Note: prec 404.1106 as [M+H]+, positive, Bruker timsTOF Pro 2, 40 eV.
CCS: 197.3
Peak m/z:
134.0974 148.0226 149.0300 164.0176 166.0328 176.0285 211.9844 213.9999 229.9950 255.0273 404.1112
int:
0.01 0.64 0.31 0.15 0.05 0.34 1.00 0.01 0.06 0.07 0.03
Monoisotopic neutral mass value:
403.1024
Chemical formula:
C19H21N3O3S2
For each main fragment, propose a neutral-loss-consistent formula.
211.9844 C8H6NO2S2+; 149.0300 C8H7NS+; 148.0226 C8H6NS+
Suggested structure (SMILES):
CCc1ccccc1NC(=O)CN(C)S(=O)(=O)c1ccc2nc(C)sc2c1
